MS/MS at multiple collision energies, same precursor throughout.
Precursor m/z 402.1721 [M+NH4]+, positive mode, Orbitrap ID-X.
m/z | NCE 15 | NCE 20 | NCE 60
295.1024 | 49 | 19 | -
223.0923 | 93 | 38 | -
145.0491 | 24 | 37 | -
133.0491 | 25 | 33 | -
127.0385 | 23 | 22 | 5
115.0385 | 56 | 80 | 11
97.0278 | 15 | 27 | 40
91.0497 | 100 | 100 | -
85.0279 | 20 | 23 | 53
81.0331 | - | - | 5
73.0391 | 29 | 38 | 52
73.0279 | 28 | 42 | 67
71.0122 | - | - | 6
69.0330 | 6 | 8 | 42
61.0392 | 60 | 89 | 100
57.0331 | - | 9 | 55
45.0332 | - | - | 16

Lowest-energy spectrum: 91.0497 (C2H7N2O2+) on top. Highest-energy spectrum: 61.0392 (CH5N2O+) on top.
Main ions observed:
295.1024 C11H19O9+, 223.0923 C7H15N2O6+, 145.0491 C6H9O4+, 133.0491 C5H9O4+, 127.0385 C6H7O3+, 115.0385 C5H7O3+, 97.0278 C5H5O2+, 91.0497 C2H7N2O2+
Assigned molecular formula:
C13H24N2O11
Which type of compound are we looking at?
Organic oxygen compounds / Organooxygen compounds
Natural-product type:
Alkaloids > Pseudoalkaloids
Assigned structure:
C[N+]([O-])=NCOC1OC(COC2OCC(O)C(O)C2O)C(O)C(O)C1O
Which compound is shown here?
Macrozamin
Typical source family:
Zamiaceae
